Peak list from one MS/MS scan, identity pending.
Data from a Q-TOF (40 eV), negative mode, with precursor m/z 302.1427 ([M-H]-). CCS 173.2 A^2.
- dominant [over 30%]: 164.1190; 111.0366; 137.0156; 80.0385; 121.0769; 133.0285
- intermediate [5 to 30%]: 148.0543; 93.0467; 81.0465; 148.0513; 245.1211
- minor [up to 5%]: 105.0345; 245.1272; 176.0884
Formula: C15H18FN5O
Q: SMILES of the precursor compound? CN(CC1CCc2nccn2C1)C(=O)Nc1ccncc1F
